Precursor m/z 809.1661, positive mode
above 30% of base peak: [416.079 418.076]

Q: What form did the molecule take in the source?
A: [2M+Na]+
Q: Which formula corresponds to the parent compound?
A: C21H16ClN3O3
Q: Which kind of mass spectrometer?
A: Bruker timsTOF Pro 2
Q: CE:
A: 20 eV
Q: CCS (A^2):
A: 269.2
